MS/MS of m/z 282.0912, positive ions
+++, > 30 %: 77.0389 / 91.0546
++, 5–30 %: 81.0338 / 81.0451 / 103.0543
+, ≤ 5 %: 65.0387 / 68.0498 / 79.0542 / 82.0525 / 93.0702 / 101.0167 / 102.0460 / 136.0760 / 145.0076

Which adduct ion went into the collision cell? [M+H]+
Formula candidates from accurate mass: C12H15N3O3S (+1.8 ppm), C7H10F3N7O2 (-3.1 ppm), C12H18ClF2NS (+8.1 ppm); 32 CHNOPSFCl formulas within 10 ppm
Composition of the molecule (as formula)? C12H15N3O3S
Formula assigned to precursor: C12H16N3O3S+
Structure, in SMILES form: c1ccc(C2CCCN2S(=O)(=O)c2cn(C)cn2)o1
MS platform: Bruker timsTOF Pro 2
Energy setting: 60 eV
CCS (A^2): 157.6
